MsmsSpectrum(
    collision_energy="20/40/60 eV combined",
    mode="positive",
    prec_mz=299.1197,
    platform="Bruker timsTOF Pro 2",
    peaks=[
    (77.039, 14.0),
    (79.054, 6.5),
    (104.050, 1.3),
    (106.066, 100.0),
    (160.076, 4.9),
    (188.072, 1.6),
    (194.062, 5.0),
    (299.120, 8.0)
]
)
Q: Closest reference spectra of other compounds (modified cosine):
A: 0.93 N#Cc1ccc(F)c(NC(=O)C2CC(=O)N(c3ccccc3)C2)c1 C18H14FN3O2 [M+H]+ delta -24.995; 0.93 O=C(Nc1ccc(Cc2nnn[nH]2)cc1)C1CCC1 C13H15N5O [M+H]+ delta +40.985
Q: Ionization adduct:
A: [M+H]+
Q: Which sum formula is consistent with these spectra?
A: C17H15FN2O2
Q: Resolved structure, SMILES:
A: O=C(Nc1ccc(F)cc1)C1CC(=O)N(c2ccccc2)C1
